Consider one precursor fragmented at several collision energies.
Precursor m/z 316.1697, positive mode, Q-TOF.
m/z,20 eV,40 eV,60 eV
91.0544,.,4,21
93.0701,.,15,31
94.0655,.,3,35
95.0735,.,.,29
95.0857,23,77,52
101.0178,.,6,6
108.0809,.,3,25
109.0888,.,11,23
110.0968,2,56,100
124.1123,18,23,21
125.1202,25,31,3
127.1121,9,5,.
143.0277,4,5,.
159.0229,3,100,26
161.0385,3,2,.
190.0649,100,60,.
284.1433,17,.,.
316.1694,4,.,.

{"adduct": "[M+H]+", "fragments": "284.1433 C13H22N3O2S+; 125.1202 C8H15N+; 124.1123 C8H14N+; 110.0968 C7H12N+; 95.0857 C7H11+; 95.0735 C6H9N+; 94.0655 C6H8N+; 93.0701 C7H9+", "formula": "C14H25N3O3S", "smiles": "n1(C)cc(S(=O)(=O)N(C)C2CC(C)(OC)C2(C)C)nc1C"}
